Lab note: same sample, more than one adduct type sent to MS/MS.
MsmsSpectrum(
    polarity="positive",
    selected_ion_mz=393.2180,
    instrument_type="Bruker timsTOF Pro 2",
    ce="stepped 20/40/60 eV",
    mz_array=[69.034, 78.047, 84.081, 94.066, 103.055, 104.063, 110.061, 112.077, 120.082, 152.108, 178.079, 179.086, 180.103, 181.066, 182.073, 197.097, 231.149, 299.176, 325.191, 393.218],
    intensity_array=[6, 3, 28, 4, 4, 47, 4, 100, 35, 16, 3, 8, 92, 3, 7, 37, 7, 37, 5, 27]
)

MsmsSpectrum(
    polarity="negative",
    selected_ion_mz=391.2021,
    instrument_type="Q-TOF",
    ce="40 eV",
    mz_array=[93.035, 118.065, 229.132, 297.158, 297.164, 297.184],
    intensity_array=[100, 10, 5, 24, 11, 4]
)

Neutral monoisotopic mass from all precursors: 392.2107 from 393.2180 as [M+H]+, 392.2094 from 391.2021 as [M-H]-.
FORMULA	C24H28N2O3
FRAGMENTS	from the [M+H]+ precursor, 299.176 C18H23N2O2+, 197.097 C14H13O+, 180.103 C10H14NO2+, 112.077 C6H10NO+, 104.063 C8H8+
SMILES	O=C(NCc1ccc(COc2ccccc2)cc1)C1CCN(C(=O)C2CC2)CC1
